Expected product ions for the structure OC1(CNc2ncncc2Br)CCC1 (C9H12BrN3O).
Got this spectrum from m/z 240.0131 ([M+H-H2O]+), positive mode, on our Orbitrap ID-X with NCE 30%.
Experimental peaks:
Abundant (30-100%): m/z 85.0756 240.0131 91.0538 160.0866 173.9659
Less abundant (5-30%): m/z 67.0538 84.0804
